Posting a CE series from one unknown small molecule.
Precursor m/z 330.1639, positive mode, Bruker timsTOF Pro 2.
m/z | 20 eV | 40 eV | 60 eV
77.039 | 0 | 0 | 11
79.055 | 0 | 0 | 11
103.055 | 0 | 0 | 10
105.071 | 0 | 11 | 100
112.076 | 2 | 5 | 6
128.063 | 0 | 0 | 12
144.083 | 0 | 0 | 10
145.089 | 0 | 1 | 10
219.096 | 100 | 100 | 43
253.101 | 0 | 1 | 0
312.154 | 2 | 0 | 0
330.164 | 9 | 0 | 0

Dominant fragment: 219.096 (C12H15N2S+) at low energy, 105.071 (C8H9+) at high energy.
adduct	[M+H]+
formula	C18H23N3OS
smiles	Cc1ccc(Cc2sc(NC(=O)C3CCC(N)C3)nc2C)cc1
